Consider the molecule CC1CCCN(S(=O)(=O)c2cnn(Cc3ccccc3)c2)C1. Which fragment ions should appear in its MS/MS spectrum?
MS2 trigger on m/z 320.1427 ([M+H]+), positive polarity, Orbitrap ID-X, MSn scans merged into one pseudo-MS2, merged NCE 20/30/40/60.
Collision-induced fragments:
MZ <- c(44.049, 51.023, 56.049, 63.023, 65.038, 70.065, 84.080, 91.054, 98.096, 99.104, 221.038, 320.143)
rel <- c(3, 3, 4, 3, 28, 4, 8, 100, 25, 4, 33, 24)
annotation <- c("C2H6N+", "C4H3+", "C3H6N+", "C5H3+", "C5H5+", "C4H8N+", "C5H10N+", "C7H7+", "C6H12N+", "C6H13N+", "C10H9N2O2S+", "C16H22N3O2S+")
